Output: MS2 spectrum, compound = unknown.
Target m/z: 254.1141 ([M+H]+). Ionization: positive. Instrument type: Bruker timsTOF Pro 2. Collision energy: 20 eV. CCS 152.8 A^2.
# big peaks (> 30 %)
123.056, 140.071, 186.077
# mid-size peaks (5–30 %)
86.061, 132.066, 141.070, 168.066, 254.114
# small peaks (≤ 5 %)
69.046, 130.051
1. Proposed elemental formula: C11H15N3O4
2. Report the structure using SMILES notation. C1COCC(C(=O)O)N1C(=O)CCn1cccn1
